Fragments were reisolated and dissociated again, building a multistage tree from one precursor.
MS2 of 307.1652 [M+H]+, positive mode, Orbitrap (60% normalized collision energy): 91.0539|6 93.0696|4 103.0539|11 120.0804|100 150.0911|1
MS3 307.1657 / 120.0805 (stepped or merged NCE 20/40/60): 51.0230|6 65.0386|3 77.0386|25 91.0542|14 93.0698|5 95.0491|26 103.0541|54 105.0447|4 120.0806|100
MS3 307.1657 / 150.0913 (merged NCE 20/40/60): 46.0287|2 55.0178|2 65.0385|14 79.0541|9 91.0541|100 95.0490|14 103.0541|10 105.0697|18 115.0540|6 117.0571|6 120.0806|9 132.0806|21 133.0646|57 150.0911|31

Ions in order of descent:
C16H23N2O4+, minus C8H13NO4 gives C8H10N+
C16H23N2O4+, minus C7H11NO3 gives C9H12NO+
FORMULA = C16H22N2O4
SMILES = NC(=O)C(O)C(Cc1ccccc1)NC(=O)OC1CCCC1
